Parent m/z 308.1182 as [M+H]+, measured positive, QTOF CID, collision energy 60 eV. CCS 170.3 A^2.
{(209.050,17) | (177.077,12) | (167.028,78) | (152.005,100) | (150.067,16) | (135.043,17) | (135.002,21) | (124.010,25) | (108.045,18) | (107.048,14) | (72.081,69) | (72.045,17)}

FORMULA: C13H17N5O2S
FRAGMENTS: 209.050 C8H9N4OS+; 177.077 C8H9N4O+; 108.045 C6H6NO+; 72.081 C4H10N+; 72.045 C3H6NO+
SMILES: COc1ccc(-n2cnnc2SC(C)C(=O)N(C)C)cn1
